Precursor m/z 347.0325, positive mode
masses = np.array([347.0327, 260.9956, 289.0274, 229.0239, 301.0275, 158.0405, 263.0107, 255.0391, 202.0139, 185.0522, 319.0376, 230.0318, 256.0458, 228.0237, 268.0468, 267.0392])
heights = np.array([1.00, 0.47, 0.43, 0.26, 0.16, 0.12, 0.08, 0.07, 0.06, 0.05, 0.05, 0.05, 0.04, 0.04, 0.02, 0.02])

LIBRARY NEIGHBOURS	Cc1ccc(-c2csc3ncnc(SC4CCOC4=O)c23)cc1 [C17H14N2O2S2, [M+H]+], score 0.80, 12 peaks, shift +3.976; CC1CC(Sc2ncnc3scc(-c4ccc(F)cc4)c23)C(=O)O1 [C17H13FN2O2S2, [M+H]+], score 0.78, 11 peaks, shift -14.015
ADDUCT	[M+H]+
CANDIDATE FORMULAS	C12H14ClF3O4S (-0.3 ppm), C16H11FN2O2S2 (+1.8 ppm), C15H16ClFO2S2 (-3.5 ppm), C16H6N6O2S (-6.0 ppm), C11H10N2O11 (-9.4 ppm); 139 CHNOPSFCl formulas within 10 ppm
FORMULA	C16H11FN2O2S2
FRAGMENTS	289.0274 C14H10FN2S2+; 260.9956 C12H6FN2S2+; 229.0239 C12H6FN2S+
RDBE	12
SMILES	O=C1OCCC1Sc1ncnc2scc(-c3ccc(F)cc3)c12
INSTRUMENT	Bruker timsTOF Pro 2
COLLISION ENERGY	20/40/60 eV combined
CCS	171.0
